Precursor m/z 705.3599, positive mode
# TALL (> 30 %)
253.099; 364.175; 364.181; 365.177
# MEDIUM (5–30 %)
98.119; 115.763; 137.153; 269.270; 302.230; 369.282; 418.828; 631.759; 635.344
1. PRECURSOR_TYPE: [2M+Na]+
2. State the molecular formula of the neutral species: C18H23N5O2
3. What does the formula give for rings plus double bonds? 10
4. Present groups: amide, urea, benzene ring, pyrazole
5. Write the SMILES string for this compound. C(=O)(NC1CC1)C(Cc1ccccc1)NC(=O)Nc1cc(C)nn1C
6. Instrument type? Bruker timsTOF Pro 2
7. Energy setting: 40 eV
8. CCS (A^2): 269.1
